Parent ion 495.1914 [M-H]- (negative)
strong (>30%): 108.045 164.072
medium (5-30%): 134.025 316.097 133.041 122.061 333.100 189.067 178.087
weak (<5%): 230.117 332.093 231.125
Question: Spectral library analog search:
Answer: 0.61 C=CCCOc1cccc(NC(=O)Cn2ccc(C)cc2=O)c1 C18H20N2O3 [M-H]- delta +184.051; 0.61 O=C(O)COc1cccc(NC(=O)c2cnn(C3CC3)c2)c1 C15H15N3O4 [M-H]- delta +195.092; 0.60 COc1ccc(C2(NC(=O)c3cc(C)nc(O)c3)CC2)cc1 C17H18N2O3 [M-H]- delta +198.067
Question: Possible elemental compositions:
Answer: C25H29ClN6O3 (-0.6 ppm), C21H27F3N8OS (+1.2 ppm), C23H28N8O3S (-3.7 ppm), C17H34FN8O2PS2 (+3.8 ppm); 167 CHNOPSFCl formulas within 5 ppm
Question: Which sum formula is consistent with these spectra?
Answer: C25H29ClN6O3
Question: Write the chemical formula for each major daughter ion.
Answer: 164.072 C9H10NO2-, 134.025 C7H4NO2-, 108.045 C6H6NO-
Question: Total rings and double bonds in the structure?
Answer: 14
Question: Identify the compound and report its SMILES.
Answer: CN1CCN(c2ccc(Nc3ncc(Cl)c(Oc4cccc(NC(=O)CC)c4)n3)c(OC)c2)CC1
Question: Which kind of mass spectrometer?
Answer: Orbitrap ID-X
Question: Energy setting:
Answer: NCE 60
